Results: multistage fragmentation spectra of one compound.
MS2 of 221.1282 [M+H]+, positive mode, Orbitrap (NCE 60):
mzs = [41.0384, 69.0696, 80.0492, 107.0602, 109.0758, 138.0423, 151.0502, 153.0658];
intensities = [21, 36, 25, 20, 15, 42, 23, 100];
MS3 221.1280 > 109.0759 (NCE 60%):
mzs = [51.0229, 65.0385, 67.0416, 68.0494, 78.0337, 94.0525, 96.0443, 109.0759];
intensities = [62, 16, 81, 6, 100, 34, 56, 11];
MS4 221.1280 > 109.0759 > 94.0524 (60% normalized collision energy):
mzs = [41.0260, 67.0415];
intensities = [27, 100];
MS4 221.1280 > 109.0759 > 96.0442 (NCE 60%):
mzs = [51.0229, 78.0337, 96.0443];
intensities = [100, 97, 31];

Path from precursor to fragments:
C12H17N2O2+ -(C6H8O2)-> C6H9N2+ -(CH3)-> C5H6N2+
1. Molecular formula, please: C12H16N2O2
2. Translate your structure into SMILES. CN(c1cc(C(=O)O)ccn1)C1CCCC1
3. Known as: 2-[cyclopentyl(methyl)amino]pyridine-4-carboxylic acid
